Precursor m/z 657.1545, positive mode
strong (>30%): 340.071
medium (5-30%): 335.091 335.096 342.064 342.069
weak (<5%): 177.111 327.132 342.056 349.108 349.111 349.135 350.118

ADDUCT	[2M+Na]+
NEUTRAL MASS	317.0819
FORMULA	C17H16ClNO3
PRECURSOR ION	C34H32Cl2N2NaO6+
INSTRUMENT	Bruker timsTOF Pro 2
COLLISION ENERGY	20 eV
CCS	253.7
